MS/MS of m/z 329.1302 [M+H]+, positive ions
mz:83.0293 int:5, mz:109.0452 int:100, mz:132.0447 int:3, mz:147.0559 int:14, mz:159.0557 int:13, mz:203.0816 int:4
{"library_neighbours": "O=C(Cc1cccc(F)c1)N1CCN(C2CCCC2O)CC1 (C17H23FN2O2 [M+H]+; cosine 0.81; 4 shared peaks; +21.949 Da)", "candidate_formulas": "C18H17FN2O3 (+1.8 ppm), C14H16N8S (+3.2 ppm), C16H17ClN6 (+7.9 ppm); 60 CHNOPSFCl formulas within 10 ppm", "formula": "C18H17FN2O3", "rdbe": "11", "smiles": "c1cccc(COCC(O)Cn2ncc3ccccc3c2=O)c1F", "instrument": "Bruker timsTOF Pro 2", "collision_energy": "40 eV", "ccs": "167.7"}
